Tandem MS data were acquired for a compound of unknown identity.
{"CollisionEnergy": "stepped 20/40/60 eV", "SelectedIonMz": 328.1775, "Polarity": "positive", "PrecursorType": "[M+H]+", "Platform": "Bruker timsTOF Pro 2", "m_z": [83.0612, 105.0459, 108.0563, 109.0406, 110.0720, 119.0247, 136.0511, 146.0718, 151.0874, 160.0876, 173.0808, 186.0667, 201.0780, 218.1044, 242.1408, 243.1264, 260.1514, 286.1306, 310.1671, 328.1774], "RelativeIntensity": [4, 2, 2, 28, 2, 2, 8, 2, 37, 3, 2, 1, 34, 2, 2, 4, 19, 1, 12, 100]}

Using [M+H]+, the arithmetic 328.1775 - 1.0073 gives 327.1702 Da for M.
At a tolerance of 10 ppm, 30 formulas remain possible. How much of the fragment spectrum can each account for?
C14H22FN5O3 -1.4 ppm, 98%
C17H21N5O2 +2.1 ppm, 100%
C15H26N3O3P -2.9 ppm, 99%
Equal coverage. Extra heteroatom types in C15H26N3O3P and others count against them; C17H21N5O2 stands (+2.1 ppm, RDBE 10).
Consistent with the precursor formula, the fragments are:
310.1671 C17H20N5O+, loss of water (H2O)
260.1514 C13H18N5O+, loss of C4H4O
201.0780 C10H9N4O+, loss of C7H13NO
151.0874 C8H11N2O+, loss of C9H11N3O
136.0511 C6H6N3O+, loss of C11H16N2O
109.0406 C5H5N2O+, loss of C12H17N3O
83.0612 C4H7N2+, loss of C13H15N3O2
Structure: Cc1cc(C(=O)Nc2ccc(NC(=O)C3CC3)nc2)nn1C(C)C (C17H21N5O2).
